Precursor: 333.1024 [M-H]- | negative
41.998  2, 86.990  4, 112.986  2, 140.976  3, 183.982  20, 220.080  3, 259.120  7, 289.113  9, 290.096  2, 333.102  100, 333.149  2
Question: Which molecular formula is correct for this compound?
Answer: C15H18N4O3S
Question: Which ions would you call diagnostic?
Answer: 41.998 = cyanate
Question: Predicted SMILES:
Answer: CCCCc1ccc(NC(=O)CSc2n[nH]c(=O)[nH]c2=O)cc1
Question: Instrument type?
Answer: Orbitrap ID-X
Question: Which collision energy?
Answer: NCE 20%
